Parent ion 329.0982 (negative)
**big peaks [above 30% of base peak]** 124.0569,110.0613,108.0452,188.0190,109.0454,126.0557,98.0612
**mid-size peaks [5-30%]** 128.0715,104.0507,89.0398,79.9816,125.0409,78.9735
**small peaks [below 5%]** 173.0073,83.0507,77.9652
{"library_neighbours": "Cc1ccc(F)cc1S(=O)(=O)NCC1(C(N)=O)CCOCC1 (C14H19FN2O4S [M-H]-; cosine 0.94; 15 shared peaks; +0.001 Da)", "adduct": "[M-H]-", "neutral_mass": "330.1050", "formula": "C14H19FN2O4S", "smiles": "C1COCCC1(CNS(=O)(=O)c1ccc(C)c(F)c1)C(N)=O", "instrument": "Bruker timsTOF Pro 2", "collision_energy": "60 eV", "ccs": "174.6"}
